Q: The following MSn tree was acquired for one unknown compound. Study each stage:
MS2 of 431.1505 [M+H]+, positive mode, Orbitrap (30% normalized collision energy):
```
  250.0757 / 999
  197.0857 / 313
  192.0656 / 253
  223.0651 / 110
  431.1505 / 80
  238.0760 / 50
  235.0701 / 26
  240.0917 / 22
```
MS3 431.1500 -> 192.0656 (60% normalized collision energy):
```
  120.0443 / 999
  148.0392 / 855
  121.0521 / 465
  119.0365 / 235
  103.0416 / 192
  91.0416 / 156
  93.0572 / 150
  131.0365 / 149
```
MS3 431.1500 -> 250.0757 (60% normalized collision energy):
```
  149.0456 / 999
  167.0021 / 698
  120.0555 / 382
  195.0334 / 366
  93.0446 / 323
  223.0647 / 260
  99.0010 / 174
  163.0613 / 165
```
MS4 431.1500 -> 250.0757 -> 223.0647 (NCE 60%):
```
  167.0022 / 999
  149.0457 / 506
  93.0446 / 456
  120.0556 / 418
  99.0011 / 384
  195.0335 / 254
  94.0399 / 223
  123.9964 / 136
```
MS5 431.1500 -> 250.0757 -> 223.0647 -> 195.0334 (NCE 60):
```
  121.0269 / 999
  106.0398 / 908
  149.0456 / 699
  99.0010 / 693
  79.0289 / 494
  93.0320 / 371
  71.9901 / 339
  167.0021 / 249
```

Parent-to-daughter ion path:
C19H23N6O4S+ -(C9H13N5OS)-> C10H10NO3+
C19H23N6O4S+ -(C9H11NO3)-> C10H12N5OS+ -(CHN)-> C9H11N4OS+ -(C2H4)-> C7H7N4OS+
Anyone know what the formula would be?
C19H22N6O4S
Exam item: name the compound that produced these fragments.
N-(3,4-DIMETHOXYPHENYL)-2-[3-OXO-7-(THIOMORPHOLIN-4-YL)-2H,3H-[1,2,4]TRIAZOLO[4,3-A]PYRIMIDIN-2-YL]ACETAMIDE
Putative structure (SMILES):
COc1ccc(NC(=O)Cn2nc3nc(N4CCSCC4)ccn3c2=O)cc1OC
